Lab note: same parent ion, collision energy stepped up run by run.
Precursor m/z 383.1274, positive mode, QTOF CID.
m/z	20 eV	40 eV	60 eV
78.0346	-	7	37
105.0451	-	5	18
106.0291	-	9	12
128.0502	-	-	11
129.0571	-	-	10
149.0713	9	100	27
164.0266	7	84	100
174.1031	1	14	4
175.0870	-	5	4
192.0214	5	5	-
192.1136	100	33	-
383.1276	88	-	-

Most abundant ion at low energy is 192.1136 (C10H14N3O+); at high energy it is 164.0266 (C9H7ClN+).
Adduct: [M+H]+
Fragments: 192.1136 C10H14N3O+, 174.1031 C10H12N3+, 164.0266 C9H7ClN+, 149.0713 C8H9N2O+, 129.0571 C9H7N+, 128.0502 C9H6N+, 106.0291 C6H4NO+, 105.0451 C6H5N2+
Formula: C20H19ClN4O2
Smiles: O=C(Cc1c[nH]c2ccc(Cl)cc12)N1CCN(C(=O)c2ccccn2)CC1
